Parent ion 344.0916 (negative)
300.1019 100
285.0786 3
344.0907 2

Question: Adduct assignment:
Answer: [M-H]-
Question: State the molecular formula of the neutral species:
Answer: C16H16ClN5O2
Question: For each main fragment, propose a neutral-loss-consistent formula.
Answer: 300.1019 C15H15ClN5-
Question: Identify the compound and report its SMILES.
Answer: Cc1nn(C)c(C=Cc2cc(C(=O)O)c3c(C)nn(C)c3n2)c1Cl
Question: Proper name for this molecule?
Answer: 6-[2-(4-chloro-1,3-dimethyl-1H-pyrazol-5-yl)ethenyl]-1,3-dimethyl-1H-pyrazolo[3,4-b]pyridine-4-carboxylic acid
Question: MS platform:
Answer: Bruker timsTOF Pro 2
Question: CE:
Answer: 20 eV
Question: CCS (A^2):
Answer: 258.0
